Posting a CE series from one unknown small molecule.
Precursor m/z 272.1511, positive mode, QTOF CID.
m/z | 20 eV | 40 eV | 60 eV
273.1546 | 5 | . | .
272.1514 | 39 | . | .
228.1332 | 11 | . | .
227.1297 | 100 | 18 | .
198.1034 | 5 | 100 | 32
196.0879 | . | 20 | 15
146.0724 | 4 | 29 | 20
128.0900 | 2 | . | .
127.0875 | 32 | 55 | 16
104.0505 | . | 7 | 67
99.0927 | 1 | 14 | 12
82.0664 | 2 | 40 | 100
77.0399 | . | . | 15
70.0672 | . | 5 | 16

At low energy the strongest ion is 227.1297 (C13H15N4+), but at high energy 82.0664 (C5H8N+) outgrows it.
1. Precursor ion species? [M+H]+
2. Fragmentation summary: 227.1297 C13H15N4+; 198.1034 C12H12N3+; 196.0879 C12H10N3+; 146.0724 C8H8N3+; 127.0875 C6H11N2O+; 99.0927 C5H11N2+; 82.0664 C5H8N+; 77.0399 C6H5+
3. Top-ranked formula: C14H17N5O
4. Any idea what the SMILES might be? NC(=O)CN1CCCC1c1nc(-c2ccccc2)n[nH]1
